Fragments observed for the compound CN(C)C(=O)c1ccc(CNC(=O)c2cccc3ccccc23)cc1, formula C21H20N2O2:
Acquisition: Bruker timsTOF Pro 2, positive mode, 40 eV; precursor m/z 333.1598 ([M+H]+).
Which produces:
90.0463:5[C7H6+] 91.0544:12[C7H7+] 103.0542:4[C8H7+] 105.0702:27 118.0418:16[C8H6O+] 127.0545:5[C10H7+] 131.0495:13[C9H7O+] 134.0970:100[C9H12N+] 147.0685:2[C9H9NO+] 155.0498:19[C11H7O+] 161.0834:3[C10H11NO+] 162.0919:34[C10H12NO+]
CCS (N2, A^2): 189.8
